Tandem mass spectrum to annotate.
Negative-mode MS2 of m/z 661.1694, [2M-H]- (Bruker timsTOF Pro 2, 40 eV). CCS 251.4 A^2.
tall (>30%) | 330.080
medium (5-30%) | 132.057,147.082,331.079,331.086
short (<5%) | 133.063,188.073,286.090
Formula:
C17H17NO4S
What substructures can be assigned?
carboxylic acid; lactam; methoxy; benzene ring; thiophene
Structural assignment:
COc1ccc(C2C(C(=O)O)CC(=O)N2Cc2ccsc2)cc1
